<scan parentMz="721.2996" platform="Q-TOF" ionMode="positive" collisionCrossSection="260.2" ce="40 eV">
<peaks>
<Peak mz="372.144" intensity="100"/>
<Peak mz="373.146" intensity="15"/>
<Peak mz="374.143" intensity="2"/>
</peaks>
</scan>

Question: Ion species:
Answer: [2M+Na]+
Question: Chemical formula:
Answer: C18H24ClN3O2
Question: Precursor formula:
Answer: C36H48Cl2N6NaO4+
Question: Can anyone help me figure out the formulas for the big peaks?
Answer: 372.144 C18H24ClN3NaO2+
Question: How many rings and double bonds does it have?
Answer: 8
